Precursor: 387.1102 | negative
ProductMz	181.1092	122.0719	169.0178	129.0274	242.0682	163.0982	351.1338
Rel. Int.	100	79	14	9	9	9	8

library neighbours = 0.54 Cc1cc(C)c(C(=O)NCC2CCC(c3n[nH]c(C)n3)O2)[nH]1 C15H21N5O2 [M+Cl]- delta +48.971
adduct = [M+Cl]-
candidate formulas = C15H21ClN6O2 (-1.9 ppm), C14H25ClF4O3 (-5.8 ppm), C9H23ClF2N6O4 (-8.3 ppm); 76 CHNOPSFCl formulas within 10 ppm
formula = C15H21ClN6O2
groups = amide, pyrazole, aryl chloride
smiles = Cc1n[nH]c(C2CCC(CNC(=O)Cn3nc(C)c(Cl)c3C)O2)n1
instrument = Bruker timsTOF Pro 2
collision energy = 40 eV
ccs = 194.1
